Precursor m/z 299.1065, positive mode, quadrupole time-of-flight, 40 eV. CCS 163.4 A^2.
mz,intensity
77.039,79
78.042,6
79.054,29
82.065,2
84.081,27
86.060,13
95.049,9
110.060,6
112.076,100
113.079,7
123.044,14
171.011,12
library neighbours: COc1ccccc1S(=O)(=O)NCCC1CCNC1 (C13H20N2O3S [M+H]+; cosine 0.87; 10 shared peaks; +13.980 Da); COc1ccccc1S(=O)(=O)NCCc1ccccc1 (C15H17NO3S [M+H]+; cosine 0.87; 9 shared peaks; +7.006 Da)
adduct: [M+H]+
candidate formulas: C13H15F5O2 (0.0 ppm), C13H18N2O4S (+1.7 ppm), C15H16F2O4 (-8.2 ppm); 45 CHNOPSFCl formulas within 10 ppm
formula: C13H18N2O4S
fragments: 112.076 C6H10NO+; 79.054 C6H7+; 77.039 C6H5+
diagnostic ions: 84.081 = tetrahydropyridinium (piperidine type); 77.039 = phenyl
rdbe: 6
groups: lactam, methoxy, sulfonamide, benzene ring
smiles: COc1ccccc1S(=O)(=O)NC1CCN(C)C(=O)C1
name: 2-methoxy-N-(1-methyl-2-oxopiperidin-4-yl)benzene-1-sulfonamide
